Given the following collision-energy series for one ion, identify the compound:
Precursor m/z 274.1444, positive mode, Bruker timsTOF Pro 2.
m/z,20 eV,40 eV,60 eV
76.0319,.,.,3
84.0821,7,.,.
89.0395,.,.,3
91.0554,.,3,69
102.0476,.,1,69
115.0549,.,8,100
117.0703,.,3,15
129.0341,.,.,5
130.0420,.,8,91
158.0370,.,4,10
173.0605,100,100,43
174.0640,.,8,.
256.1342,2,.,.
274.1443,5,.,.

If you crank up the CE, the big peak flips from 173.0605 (C11H9O2+) to 115.0549 (C9H7+).
1. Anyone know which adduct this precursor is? [M+H]+
2. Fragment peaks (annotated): 173.0605 C11H9O2+; 130.0420 C9H6O+; 117.0703 C9H9+; 115.0549 C9H7+; 102.0476 C8H6+; 91.0554 C7H7+
3. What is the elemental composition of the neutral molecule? C16H19NO3
4. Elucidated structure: CCc1ccc2occ(C(=O)N(C)C3(CO)CC3)c2c1
